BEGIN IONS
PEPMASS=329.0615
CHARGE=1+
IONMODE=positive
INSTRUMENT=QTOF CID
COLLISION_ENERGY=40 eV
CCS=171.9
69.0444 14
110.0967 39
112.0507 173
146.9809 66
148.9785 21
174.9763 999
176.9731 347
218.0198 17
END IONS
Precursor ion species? [M+H]+. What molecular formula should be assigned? C13H11ClF2N4O2. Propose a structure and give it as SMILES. Cn1nc2n(c1=O)CCN(C(=O)c1ccc(F)c(Cl)c1F)C2.
